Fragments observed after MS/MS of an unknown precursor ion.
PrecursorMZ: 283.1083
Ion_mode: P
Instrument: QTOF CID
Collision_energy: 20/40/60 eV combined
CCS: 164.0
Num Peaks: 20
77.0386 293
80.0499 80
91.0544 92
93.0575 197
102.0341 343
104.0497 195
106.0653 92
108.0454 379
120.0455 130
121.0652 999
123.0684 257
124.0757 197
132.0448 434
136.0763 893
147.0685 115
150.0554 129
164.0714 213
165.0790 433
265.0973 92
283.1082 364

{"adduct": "[M+H]+", "fragments": "165.0790 C9H11NO2+, 136.0763 C8H10NO+, 132.0448 C8H6NO+", "formula": "C16H14N2O3", "rdbe": "11", "smiles": "COc1ccc(NC(=O)COc2ccccc2C#N)cc1"}
